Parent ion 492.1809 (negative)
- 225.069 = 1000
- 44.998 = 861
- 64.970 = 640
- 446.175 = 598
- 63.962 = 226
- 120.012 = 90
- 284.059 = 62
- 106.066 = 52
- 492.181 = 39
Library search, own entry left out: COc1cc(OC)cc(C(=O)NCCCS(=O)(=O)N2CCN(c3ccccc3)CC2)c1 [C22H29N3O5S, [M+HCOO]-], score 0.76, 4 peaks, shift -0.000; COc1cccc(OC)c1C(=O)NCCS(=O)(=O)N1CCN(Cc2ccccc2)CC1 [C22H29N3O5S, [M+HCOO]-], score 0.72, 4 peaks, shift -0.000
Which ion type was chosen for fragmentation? [M+HCOO]-
Which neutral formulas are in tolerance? C22H29N3O5S (-0.2 ppm), C30H25NO3 (-1.7 ppm), C15H32ClFN5O5P (+3.0 ppm), C14H28ClF2N7O5 (+4.1 ppm); 83 CHNOPSFCl formulas within 5 ppm
Give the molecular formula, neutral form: C22H29N3O5S
Fragment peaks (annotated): 446.175 C22H28N3O5S-; 225.069 C10H13N2O2S-; 64.970 HO2S-
Does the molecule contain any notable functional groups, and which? amide; methoxy; aniline nitrogen; sulfonamide; benzene ring; piperazine
Structure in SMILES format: COc1ccc(CC(=O)NCCS(=O)(=O)N2CCN(c3ccccc3)CC2)cc1OC
Instrument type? Orbitrap ID-X
CE: stepped or merged NCE 15/20/60
